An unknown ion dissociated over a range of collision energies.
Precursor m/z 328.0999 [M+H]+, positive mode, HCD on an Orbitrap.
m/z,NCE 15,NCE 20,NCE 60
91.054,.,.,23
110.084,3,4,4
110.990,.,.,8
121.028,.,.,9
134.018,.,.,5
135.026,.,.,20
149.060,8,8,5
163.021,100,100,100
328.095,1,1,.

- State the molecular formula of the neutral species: C18H17NO3S
- Translate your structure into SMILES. CCOc1ccc(C(=O)NCc2ccc(-c3ccsc3)o2)cc1
